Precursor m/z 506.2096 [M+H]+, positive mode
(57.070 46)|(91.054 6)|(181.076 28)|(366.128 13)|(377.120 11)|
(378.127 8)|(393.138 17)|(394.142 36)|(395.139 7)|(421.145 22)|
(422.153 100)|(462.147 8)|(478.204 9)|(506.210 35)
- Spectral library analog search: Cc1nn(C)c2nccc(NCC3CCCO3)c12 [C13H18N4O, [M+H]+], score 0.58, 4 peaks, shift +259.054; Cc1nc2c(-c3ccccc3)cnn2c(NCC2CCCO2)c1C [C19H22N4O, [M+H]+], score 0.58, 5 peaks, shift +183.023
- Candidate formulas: C29H24FN7O (-0.6 ppm), C14H36N9O5PS2 (+0.9 ppm), C16H34F2N7O5PS (-4.9 ppm); 144 CHNOPSFCl formulas within 5 ppm
- Neutral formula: C29H24FN7O
- Exercise: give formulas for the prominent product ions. 462.147 C26H17FN7O+, 422.153 C24H17FN7+, 394.142 C22H16N7O+, 57.070 C4H9+
- Chemotaxonomic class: Organoheterocyclic compounds > Pyridines and derivatives > Phenylpyridines
- Functional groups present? amide; benzene ring; pyridine; imidazole; pyrazole; aryl fluoride
- Molecular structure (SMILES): CC(C)CC(=O)Nc1cncc(-c2ccc3[nH]nc(-c4nc5c(-c6cccc(F)c6)cncc5[nH]4)c3c2)c1
- Library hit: Adavivint
- Instrument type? Orbitrap ID-X
- CE: 60% (normalized)
